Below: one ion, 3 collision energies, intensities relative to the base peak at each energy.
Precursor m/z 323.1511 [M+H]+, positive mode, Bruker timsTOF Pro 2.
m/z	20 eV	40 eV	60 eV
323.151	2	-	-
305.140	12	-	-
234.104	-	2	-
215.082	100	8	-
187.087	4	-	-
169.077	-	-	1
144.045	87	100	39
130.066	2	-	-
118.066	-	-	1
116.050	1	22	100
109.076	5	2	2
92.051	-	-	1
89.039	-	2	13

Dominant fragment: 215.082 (C12H11N2O2+) at low energy, 116.050 (C8H6N+) at high energy.
fragments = 305.140 C18H17N4O+; 215.082 C12H11N2O2+; 144.045 C9H6NO+; 116.050 C8H6N+
formula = C18H18N4O2
smiles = Cc1cccc(NC(=O)CN(C)C(=O)c2ccc3cc[nH]c3c2)n1
